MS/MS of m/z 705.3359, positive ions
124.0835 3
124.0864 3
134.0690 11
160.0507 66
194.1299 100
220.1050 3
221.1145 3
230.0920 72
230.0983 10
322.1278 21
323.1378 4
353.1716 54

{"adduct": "[2M+H]+", "formula": "C18H20N6O2", "fragments": "353.1716 C18H21N6O2+, 230.0920 C12H12N3O2+, 194.1299 C10H16N3O+, 160.0507 C8H6N3O+", "smiles": "CN1C(=O)CCC(C(=O)Nc2nc3ccccc3[nH]2)C1c1ccnn1C", "instrument": "Bruker timsTOF Pro 2", "collision_energy": "40 eV", "ccs": "266.6"}
